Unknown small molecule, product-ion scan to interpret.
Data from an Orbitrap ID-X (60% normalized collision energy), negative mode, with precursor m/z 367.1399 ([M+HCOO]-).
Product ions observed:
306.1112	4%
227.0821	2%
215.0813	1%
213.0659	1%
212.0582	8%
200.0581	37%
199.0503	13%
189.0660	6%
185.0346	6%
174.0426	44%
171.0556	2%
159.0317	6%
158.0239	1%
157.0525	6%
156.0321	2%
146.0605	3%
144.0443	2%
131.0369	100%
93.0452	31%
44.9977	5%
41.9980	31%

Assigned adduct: [M+HCOO]-. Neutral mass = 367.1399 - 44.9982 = 322.1417 Da.
Neutral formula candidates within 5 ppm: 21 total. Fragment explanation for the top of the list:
C11H15FN10O +0.8 ppm, 100%
C13H19ClN8 -1.3 ppm, 100%
C18H18N4O2 -4.0 ppm, 99%
C14H14N10 +4.4 ppm, 98%
Explained-intensity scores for C18H18N4O2 and C13H19ClN8 are indistinguishable; the molecular formula is C18H18N4O2 (-4.0 ppm, RDBE 12).
MS2 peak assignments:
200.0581 C11H8N2O2-, loss of C8H11N2O2
199.0503 C11H7N2O2-, loss of C8H12N2O2
174.0426 C9H6N2O2-, loss of C10H13N2O2
93.0452 C5H5N2-, loss of C14H14N2O4
41.9980 CNO-, loss of C18H19N3O3; cyanate
The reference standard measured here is 6-methoxy-N-[1-(pyridin-2-yl)azetidin-3-yl]-1H-indole-2-carboxamide, C18H18N4O2, COc1ccc2cc(C(=O)NC3CN(c4ccccn4)C3)[nH]c2c1.
